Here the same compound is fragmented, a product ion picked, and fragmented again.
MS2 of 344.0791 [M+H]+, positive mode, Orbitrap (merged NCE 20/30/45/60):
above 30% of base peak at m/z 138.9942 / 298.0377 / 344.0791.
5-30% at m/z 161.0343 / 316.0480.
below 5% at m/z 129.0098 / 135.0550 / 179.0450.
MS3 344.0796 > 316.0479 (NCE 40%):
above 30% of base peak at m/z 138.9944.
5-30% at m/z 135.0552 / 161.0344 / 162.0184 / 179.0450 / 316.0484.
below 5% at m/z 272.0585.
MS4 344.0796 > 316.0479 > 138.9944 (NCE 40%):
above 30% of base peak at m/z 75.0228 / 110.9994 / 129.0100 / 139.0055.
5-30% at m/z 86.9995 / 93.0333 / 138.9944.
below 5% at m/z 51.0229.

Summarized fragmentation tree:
C17H15ClN3O3+ -(C2H4)-> C15H11ClN3O3+ -(C8H7N3O2)-> C7H4ClO+
Best-fit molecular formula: C17H14ClN3O3
Annotated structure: CCOC(=O)c1cnn2ccc(NC(=O)c3ccccc3Cl)cc12
